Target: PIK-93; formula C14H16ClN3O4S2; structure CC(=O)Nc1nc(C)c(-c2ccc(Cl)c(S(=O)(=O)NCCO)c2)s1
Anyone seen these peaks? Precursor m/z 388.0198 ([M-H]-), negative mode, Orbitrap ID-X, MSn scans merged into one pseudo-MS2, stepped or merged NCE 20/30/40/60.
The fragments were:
64.970 4 HO2S-
83.025 18
217.044 3 C11H9N2OS-
231.059 5 C12H11N2OS-
239.004 14
259.054 24
281.015 13
295.020 10
310.031 7
346.008 7 C12H13ClN3O3S2-
352.041 14 C14H14N3O4S2-
388.018 100 C14H15ClN3O4S2-
